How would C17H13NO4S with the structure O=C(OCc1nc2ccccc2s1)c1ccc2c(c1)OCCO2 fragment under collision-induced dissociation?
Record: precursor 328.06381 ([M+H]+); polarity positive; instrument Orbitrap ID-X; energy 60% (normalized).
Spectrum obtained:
ABUNDANT: 148.02118 [C8H6NS+], 163.03859 [C9H7O3+]. LESS ABUNDANT: 44.97916, 104.04912, 107.01237 [C6H3O2+], 153.05426 [C8H9O3+]. LOW ABUNDANCE: 79.05386 [C6H7+], 121.01035, 226.03212.
